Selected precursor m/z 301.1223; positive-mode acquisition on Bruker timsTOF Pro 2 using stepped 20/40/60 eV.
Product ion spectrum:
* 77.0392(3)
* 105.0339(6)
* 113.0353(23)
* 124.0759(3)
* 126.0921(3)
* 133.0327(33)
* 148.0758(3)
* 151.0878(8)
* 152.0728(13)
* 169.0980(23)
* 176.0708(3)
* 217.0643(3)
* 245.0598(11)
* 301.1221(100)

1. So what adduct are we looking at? [M+H]+
2. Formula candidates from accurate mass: C13H26ClFS2 (+0.6 ppm), C13H20N2O4S (+2.2 ppm), C14H21O5P (+7.9 ppm), C9H13F5N6 (+9.5 ppm); 43 CHNOPSFCl formulas within 10 ppm
3. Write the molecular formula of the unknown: C13H20N2O4S
4. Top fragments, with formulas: 245.0598 C9H13N2O4S+; 169.0980 C8H13N2O2+; 151.0878 C8H11N2O+; 133.0327 C5H9O2S+; 113.0353 C4H5N2O2+
5. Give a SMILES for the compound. C(C)C(C)c1cc(C(=O)NC2CCS(=O)(=O)CC2)on1
